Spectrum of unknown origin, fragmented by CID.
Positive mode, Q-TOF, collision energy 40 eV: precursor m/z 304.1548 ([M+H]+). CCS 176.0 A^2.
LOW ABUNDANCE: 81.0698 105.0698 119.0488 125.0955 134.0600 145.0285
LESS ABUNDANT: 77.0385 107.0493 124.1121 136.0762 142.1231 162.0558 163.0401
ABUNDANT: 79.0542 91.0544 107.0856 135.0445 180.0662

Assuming [M+H]+, what neutral mass results? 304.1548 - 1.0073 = 303.1475 Da.
Of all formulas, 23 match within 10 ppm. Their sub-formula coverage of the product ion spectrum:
C10H21N7O2S -0.7 ppm, 100%
C17H21NO4 +1.5 ppm, 100%
C11H22N5O3P +4.9 ppm, 93%
C10H18FN7O3 +6.6 ppm, 93%
Candidate C17H21NO4 preferred (+1.5 ppm, RDBE 8); candidates such as C10H21N7O2S achieve the same coverage only with more heteroatom kinds.
Explained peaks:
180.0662 C9H10NO3+, loss of C8H12O
162.0558 C9H8NO2+, loss of C8H14O2
135.0445 C8H7O2+, loss of C9H15NO2
107.0856 C8H11+, loss of C9H11NO4
91.0544 C7H7+, loss of C10H15NO4; benzyl/tropylium
79.0542 C6H7+, loss of C11H15NO4
77.0385 C6H5+, loss of C11H17NO4; phenyl
Record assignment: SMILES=O=C(Cc1ccc(C(=O)O)cc1)NC1CC2CCC(C1)C2O; formula=C17H21NO4
